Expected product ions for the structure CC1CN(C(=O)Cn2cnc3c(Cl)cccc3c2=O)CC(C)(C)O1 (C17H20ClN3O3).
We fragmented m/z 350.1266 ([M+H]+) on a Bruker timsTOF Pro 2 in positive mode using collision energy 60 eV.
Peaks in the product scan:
| m/z | rel. int. | ion |
|---|---|---|
| 112.113 | 100 | C7H14N+ |
| 142.123 | 97 | C8H16NO+ |
| 163.006 | 71 | C8H4ClN2+ |
| 166.006 | 65 |  |
| 163.990 | 41 | C8H3ClNO+ |
| 84.081 | 38 | C5H10N+ |
| 164.003 | 25 |  |
| 165.022 | 20 | C8H6ClN2+ |
| 193.018 | 19 | C9H6ClN2O+ |
| 95.086 | 16 | C7H11+ |
| 85.089 | 14 | C5H11N+ |
| 70.065 | 14 | C4H8N+ |
| 135.995 | 13 |  |
| 95.073 | 11 | C6H9N+ |
| 108.082 | 10 | C7H10N+ |
| 94.065 | 10 | C6H8N+ |
CCS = 184.0
